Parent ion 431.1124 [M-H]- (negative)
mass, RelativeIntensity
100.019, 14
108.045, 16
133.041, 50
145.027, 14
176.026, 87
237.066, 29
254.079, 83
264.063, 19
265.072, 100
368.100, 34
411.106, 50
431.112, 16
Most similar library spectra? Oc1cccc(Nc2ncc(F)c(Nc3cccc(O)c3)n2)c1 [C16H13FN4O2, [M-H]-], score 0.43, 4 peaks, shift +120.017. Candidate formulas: C17H21F5O7 (-2.5 ppm), C21H16F4N4O2 (-2.9 ppm), C14H16F4N10S (-4.5 ppm); 129 CHNOPSFCl formulas within 5 ppm. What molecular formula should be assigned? C21H16F4N4O2. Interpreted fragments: 411.106 C21H14F3N4O2-, 368.100 C20H13F3N3O-, 176.026 C8H3FN3O-, 133.041 C7H5N2O-, 108.045 C6H6NO-. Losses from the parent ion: FH (hydrogen fluoride) to 411.106. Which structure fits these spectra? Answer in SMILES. CC1=C(C(=O)Nc2cc3cn[nH]c3cc2F)C(c2ccc(C(F)(F)F)cc2)CC(=O)N1. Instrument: Orbitrap ID-X, MSn scans merged into one pseudo-MS2. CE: merged NCE 20/30/40/60.
